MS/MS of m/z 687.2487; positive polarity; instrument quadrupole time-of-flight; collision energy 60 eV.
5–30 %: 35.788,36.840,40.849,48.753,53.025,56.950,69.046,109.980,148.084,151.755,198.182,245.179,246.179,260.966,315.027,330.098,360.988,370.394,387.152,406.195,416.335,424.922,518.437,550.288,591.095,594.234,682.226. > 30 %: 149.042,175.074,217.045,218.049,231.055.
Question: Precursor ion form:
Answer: [2M+H]+
Question: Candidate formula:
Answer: C15H17N7OS
Question: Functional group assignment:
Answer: urea, benzene ring, thiazole
Question: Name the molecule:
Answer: 1-[1-(1-methyl-1H-1,2,3,4-tetrazol-5-yl)ethyl]-3-[5-(2-methylphenyl)-1,3-thiazol-2-yl]urea
Question: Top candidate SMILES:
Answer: Cc1ccccc1-c1cnc(NC(=O)NC(C)c2nnnn2C)s1
